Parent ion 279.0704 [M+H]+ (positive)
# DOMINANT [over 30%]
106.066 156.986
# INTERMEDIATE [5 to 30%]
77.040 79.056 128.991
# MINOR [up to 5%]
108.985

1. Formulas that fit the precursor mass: C12H11FN4OS (-2.3 ppm), C14H12ClFN2O (+3.3 ppm), C7H14N6O2S2 (+4.2 ppm), C7H6F4N8 (-7.3 ppm), C9H12ClF5N2 (+7.9 ppm); 41 CHNOPSFCl formulas within 10 ppm
2. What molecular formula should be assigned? C14H12ClFN2O
3. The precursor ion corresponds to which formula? C14H13ClFN2O+
4. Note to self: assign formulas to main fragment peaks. 156.986 C7H3ClFO+, 128.991 C6H3ClF+
5. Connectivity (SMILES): Cc1cccnc1CNC(=O)c1cc(Cl)ccc1F
6. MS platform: Bruker timsTOF Pro 2
7. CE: 40 eV
8. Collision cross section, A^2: 161.5
